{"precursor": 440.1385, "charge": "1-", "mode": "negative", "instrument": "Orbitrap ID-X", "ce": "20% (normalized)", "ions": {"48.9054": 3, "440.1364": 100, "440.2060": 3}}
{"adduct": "[M-H]-", "neutral_mass": "441.1455", "candidate_formulas": "C23H24ClN3O4 (+0.5 ppm), C22H16FN9O (-0.9 ppm), C24H20ClN7 (-2.5 ppm); 104 CHNOPSFCl formulas within 5 ppm", "formula": "C23H24ClN3O4"}
